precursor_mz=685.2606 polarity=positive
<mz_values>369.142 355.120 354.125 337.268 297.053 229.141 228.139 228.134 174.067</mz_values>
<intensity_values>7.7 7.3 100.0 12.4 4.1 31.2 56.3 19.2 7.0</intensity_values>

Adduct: [2M+Na]+
Neutral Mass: 331.1354
Formula: C17H21N3O2S
Groups: methoxy; urea; benzene ring; thiazole
Name: 2-(4-methoxyphenyl)-N-(1,3-thiazol-2-yl)azepane-1-carboxamide
Smiles: COc1ccc(C2CCCCCN2C(=O)Nc2nccs2)cc1
Instrument: Bruker timsTOF Pro 2
Collision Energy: 60 eV
Ccs: 266.2
